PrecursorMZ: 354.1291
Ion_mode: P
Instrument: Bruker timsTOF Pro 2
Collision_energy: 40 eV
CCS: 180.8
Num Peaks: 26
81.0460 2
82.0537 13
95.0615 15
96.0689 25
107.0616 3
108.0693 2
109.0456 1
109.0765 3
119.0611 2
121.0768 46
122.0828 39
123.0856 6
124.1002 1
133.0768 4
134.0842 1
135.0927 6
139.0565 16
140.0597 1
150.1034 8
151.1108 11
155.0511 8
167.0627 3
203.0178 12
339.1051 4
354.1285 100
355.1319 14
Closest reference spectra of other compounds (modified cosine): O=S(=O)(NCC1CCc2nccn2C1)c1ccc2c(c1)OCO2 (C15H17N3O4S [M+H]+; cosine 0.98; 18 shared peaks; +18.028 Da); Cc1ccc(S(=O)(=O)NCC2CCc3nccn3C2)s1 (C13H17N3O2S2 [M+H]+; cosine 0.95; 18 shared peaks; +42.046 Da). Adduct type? [M+H]+. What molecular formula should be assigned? C16H20FN3O3S. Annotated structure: COc1ccc(S(=O)(=O)NCC2CCc3nccn3C2)c(C)c1F. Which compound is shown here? 3-fluoro-N-({5H,6H,7H,8H-imidazo[1,2-a]pyridin-6-yl}methyl)-4-methoxy-2-methylbenzene-1-sulfonamide.
